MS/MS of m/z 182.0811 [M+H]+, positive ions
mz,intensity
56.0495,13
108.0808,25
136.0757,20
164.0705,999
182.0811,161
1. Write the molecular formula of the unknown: C9H11NO3
2. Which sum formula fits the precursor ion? C9H12NO3+
3. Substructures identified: carboxylic acid, pyridine
4. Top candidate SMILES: Cc1cc(C)n(C)c(=O)c1C(=O)O
5. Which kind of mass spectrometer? Orbitrap ID-X
6. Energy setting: 30% (normalized)
